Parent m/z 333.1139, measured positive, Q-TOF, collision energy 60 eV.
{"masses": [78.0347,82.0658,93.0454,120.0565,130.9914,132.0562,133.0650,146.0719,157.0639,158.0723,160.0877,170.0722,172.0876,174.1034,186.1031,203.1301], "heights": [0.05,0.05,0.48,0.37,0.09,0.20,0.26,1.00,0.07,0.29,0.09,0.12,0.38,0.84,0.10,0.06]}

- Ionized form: [M+H]+
- Which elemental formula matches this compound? C14H16N6O2S
- Identify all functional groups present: sulfonamide, pyridine, piperidine, imidazole
- Annotation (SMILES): O=S(=O)(c1c[nH]cn1)N1CCCC(c2nnc3ccccn23)C1
- Proposed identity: 1-(1H-imidazole-4-sulfonyl)-3-{[1,2,4]triazolo[4,3-a]pyridin-3-yl}piperidine
